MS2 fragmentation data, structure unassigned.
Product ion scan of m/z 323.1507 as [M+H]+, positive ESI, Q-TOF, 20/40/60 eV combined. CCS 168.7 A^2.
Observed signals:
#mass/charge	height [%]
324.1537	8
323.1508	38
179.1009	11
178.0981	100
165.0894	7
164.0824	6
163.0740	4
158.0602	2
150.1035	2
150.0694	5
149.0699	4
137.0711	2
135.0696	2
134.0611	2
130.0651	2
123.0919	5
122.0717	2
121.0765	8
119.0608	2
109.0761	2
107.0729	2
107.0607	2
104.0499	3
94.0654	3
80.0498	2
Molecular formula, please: C18H18N4O2
Deduced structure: Cn1nc2c(cc1=O)CN(Cc1cc(-c3ccccc3)no1)CC2
Which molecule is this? 2-methyl-6-[(3-phenyl-1,2-oxazol-5-yl)methyl]-2H,3H,5H,6H,7H,8H-pyrido[4,3-c]pyridazin-3-one
